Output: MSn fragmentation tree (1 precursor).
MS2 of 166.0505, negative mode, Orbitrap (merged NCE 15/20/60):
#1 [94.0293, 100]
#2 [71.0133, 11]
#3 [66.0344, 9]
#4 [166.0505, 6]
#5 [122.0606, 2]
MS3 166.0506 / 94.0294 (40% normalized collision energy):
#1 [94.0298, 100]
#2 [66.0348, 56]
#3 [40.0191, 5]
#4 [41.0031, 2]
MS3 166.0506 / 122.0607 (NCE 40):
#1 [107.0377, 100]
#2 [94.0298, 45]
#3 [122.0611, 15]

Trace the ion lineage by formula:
C8H8NO3-, minus C3H4O2 gives C5H4NO-
C8H8NO3-, minus CO2 gives C7H8NO-
1. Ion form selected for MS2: [M-H]-
2. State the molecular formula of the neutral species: C8H9NO3
3. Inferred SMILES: CC(Oc1cccnc1)C(=O)O
